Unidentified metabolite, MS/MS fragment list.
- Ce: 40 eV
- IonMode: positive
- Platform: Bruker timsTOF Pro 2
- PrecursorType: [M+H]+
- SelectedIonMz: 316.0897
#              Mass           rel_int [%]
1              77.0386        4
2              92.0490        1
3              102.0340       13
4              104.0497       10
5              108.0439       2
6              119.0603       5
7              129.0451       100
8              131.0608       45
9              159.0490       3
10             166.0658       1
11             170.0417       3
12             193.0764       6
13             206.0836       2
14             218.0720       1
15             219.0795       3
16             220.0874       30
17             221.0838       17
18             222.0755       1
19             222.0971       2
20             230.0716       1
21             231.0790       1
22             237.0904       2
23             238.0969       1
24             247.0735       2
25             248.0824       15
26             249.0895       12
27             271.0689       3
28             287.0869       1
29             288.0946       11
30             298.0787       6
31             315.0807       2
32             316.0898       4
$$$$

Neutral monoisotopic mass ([M+H]+): 316.0897 - 1.0073 = 315.0824 Da
Got 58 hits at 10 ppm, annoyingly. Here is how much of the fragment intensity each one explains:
C7H13F3N7O2P +1.2 ppm, 95%
C16H11F2N3O2 +1.6 ppm, 99%
C11H12ClF2N7 +4.3 ppm, 91%
C19H10FN3O +5.2 ppm, 95%
C9H8F3N9O +6.5 ppm, 94%
Unlike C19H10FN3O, C16H11F2N3O2 can explain m/z 238.0969, namely as C14H12N3O+.
Scoring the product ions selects C16H11F2N3O2 (mass error +1.6 ppm, RDBE 12).
Fragment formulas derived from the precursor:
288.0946 C15H12F2N3O+, loss of carbon monoxide (CO)
249.0895 C15H11N3O+, loss of CHF2O
220.0874 C14H10N3+, loss of C2H2F2O2
131.0608 C8H7N2+, loss of C8H5F2NO2
129.0451 C8H5N2+, loss of C8H7F2NO2
104.0497 C7H6N+, loss of C9H6F2N2O2
102.0340 C7H4N+, loss of C9H8F2N2O2
Interpreted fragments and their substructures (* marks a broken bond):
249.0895 *c1ccc(NC(=O)c2cnc3ccccc3n2)cc1
131.0608 *c1cnc2ccccc2n1
129.0451 *c1cnc2ccccc2n1
The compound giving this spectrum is N-[4-(difluoromethoxy)phenyl]quinoxaline-2-carboxamide, C16H11F2N3O2, SMILES O=C(Nc1ccc(OC(F)F)cc1)c1cnc2ccccc2n1.
